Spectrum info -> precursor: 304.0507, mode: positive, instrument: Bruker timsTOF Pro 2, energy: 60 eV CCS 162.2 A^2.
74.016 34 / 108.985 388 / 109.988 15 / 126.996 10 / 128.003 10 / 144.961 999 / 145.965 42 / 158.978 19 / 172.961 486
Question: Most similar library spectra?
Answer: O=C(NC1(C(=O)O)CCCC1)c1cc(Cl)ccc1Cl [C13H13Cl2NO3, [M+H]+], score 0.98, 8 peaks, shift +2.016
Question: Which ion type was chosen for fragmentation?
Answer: [M+H]+
Question: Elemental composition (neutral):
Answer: C13H15Cl2NO3
Question: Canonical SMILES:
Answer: COC1CC(CO)N(C(=O)c2cc(Cl)ccc2Cl)C1
